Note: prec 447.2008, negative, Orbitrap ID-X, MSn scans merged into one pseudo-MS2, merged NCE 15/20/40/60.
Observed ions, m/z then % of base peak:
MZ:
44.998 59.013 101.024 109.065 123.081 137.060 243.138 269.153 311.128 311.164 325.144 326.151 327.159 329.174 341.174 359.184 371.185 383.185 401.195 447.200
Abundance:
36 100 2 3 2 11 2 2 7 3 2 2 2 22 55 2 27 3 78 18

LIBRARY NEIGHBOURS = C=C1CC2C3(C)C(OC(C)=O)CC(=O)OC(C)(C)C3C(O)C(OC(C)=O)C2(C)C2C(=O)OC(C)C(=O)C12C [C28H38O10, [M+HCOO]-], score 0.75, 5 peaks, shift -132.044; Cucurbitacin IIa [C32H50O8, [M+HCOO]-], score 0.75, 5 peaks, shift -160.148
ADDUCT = [M+HCOO]-
NEUTRAL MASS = 402.2042
FORMULA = C23H30O6
FRAGMENTS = 401.195 C23H29O6-, 371.185 C22H27O5-, 341.174 C21H25O4-, 59.013 C2H3O2-, 44.998 CHO2-
NEUTRAL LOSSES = CH2O2 (formic acid from the adduct) to 401.195
SMILES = CC(=O)OCC(=O)C1(O)CCC2C3CCC4=CC(=O)CCC4(C)C3C(=O)CC21C
NAME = Cortisone acetate
